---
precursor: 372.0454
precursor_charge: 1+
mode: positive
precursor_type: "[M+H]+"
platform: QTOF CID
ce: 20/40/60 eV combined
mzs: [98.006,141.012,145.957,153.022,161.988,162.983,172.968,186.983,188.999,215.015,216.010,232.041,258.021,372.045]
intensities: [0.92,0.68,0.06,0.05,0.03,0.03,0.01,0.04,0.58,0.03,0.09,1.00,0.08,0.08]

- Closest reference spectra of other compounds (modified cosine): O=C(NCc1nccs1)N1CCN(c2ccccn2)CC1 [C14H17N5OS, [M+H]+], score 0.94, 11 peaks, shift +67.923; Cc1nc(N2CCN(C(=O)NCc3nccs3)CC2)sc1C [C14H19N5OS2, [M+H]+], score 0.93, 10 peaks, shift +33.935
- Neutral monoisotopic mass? 371.0374
- Molecular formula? C14H15Cl2N5OS
- SMILES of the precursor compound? O=C(NCc1nccs1)N1CCN(c2ncc(Cl)cc2Cl)CC1
